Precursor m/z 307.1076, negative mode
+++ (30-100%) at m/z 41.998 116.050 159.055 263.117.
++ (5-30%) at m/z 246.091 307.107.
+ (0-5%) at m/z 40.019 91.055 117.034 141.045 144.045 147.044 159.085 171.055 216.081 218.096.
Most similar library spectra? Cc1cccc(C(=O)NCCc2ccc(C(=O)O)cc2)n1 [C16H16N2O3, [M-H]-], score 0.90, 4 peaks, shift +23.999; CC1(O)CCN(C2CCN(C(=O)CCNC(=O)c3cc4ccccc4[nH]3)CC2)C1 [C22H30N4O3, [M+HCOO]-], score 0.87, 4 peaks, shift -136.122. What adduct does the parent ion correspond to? [M-H]-. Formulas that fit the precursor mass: C18H19ClF2 (+1.8 ppm), C10H20N4O5S (-1.8 ppm), C8H17ClF4N6 (+3.1 ppm), C16H18F2N2S (-3.2 ppm), C18H16N2O3 (-3.9 ppm); 22 CHNOPSFCl formulas within 5 ppm. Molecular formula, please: C18H16N2O3. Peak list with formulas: 263.117 C17H15N2O-; 246.091 C17H12NO-; 159.055 C9H7N2O-; 116.050 C8H6N-; 41.998 CNO-. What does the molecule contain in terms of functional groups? carboxylic acid; amide; benzene ring; indole. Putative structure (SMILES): O=C(NC(Cc1ccccc1)C(=O)O)c1cc2ccccc2[nH]1. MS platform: Orbitrap ID-X, MSn scans merged into one pseudo-MS2. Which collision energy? merged NCE 20/30/40/60.
